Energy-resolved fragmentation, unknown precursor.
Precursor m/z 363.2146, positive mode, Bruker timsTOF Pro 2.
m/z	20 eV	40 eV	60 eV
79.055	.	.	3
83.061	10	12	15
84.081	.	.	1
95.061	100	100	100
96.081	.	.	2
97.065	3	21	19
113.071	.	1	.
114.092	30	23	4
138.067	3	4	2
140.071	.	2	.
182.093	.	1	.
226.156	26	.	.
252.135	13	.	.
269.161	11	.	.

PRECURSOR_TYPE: [M+H]+
Empirical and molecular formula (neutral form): C17H26N6O3
In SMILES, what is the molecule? Cc1n[nH]cc1CNC(=O)NC(c1nc(C(C)C)no1)C1CCOCC1
